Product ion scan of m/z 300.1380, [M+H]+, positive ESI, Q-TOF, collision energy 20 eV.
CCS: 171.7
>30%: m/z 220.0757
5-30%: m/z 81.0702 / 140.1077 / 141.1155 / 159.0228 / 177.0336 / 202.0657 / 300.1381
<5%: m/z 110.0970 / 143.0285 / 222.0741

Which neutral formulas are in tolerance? C13H18F5NO (-0.4 ppm), C13H21N3O3S (+1.2 ppm), C11H23FNO5P (+3.1 ppm), C12H24Cl2FN3 (-8.0 ppm); 31 CHNOPSFCl formulas within 10 ppm. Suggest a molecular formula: C13H21N3O3S. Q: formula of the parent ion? C13H22N3O3S+. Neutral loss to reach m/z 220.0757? C6H8. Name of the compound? 9-[(1,2-dimethyl-1H-imidazol-4-yl)sulfonyl]-6-oxa-9-azaspiro[4.5]decane. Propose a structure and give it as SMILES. Cc1nc(S(=O)(=O)N2CCOC3(CCCC3)C2)cn1C.
